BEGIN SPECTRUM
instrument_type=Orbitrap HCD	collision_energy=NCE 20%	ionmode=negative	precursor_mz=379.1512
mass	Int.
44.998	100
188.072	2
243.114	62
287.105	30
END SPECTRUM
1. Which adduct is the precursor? [M+HCOO]-
2. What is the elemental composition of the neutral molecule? C17H22N2O5
3. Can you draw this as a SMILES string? CCOC(=O)CCC(=O)NCC1CN(c2ccc(C)cc2)C(=O)O1
